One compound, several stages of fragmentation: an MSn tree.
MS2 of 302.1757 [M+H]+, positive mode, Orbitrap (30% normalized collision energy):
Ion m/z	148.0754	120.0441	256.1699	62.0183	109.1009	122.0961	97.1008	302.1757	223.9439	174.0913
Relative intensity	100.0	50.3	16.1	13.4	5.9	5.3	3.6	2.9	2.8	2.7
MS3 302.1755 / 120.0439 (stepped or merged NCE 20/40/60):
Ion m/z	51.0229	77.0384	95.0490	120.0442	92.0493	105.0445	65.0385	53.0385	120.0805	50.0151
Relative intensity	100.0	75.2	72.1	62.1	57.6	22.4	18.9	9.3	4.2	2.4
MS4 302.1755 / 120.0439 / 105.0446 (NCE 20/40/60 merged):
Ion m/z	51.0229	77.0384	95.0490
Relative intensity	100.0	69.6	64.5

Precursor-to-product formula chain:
C18H24NO3+, minus C11H18O2 gives C7H6NO+
Q: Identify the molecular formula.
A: C18H23NO3
Q: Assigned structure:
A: CCN(C(=O)C12CCC(C)(C(=O)O1)C2(C)C)c1ccccc1
